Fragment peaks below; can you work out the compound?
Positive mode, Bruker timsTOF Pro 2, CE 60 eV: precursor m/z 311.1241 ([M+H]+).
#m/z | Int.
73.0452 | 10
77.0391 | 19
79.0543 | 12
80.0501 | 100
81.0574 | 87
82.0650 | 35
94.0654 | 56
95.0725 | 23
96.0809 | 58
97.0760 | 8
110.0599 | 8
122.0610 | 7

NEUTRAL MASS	310.1163
PRECURSOR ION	C12H21F2N2O3S+
FRAGMENTS	96.0809 C6H10N+, 94.0654 C6H8N+, 82.0650 C5H8N+, 81.0574 C5H7N+, 73.0452 C4H6F+
FORMULA	C12H20F2N2O3S
RDBE	3
GROUPS	sulfonamide
SMILES	c1(CC(C)NS(=O)(=O)CCC(C)(F)F)c(C)noc1C
